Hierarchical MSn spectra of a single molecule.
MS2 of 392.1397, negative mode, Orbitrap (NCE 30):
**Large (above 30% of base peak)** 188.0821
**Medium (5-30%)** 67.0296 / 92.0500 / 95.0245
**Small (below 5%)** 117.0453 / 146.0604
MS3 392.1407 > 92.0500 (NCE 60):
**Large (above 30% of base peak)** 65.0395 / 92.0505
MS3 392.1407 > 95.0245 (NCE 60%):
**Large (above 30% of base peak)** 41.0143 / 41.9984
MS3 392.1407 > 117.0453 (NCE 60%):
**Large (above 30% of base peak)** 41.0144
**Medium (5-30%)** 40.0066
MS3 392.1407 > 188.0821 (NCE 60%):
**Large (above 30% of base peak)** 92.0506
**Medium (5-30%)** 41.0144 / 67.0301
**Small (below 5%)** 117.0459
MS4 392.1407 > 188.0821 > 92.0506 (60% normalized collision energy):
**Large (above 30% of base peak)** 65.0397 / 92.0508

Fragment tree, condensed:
C17H22N5O4S- -(C11H16N4O4S)-> C6H6N-
C17H22N5O4S- -(C13H19N3O3S)-> C4H3N2O-
C17H22N5O4S- -(C10H17N3O4S)-> C7H5N2-
{"adduct": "[M-H]-", "formula": "C17H23N5O4S", "smiles": "CC1N=C(C(=O)NCCN2CCS(=O)(=O)CC2)NN(c2ccccc2)C1=O"}
